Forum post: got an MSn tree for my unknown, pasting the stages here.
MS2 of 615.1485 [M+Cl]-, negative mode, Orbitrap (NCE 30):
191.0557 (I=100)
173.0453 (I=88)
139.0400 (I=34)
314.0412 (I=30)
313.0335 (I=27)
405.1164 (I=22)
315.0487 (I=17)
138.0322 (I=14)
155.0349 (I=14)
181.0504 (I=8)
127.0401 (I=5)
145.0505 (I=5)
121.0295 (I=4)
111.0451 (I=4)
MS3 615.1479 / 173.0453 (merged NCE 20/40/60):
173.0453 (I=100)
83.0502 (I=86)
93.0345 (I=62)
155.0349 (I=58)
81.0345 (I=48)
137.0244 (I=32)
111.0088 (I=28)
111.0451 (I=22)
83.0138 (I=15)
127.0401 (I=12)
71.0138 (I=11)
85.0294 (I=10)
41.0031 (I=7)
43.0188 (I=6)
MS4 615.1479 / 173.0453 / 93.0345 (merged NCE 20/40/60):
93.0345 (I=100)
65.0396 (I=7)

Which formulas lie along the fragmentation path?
C27H32ClO14-, minus C20H23ClO9 gives C7H9O5-, minus CH4O4 gives C6H5O-
Chemical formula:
C27H32O14
Class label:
Organooxygen compounds / Carbohydrates and carbohydrate conjugates
Elucidated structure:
O=C(OCC1OC(Oc2ccc(O)cc2COC(=O)C2(O)C(O)CCC(O)C2O)C(O)C(O)C1O)c1ccccc1
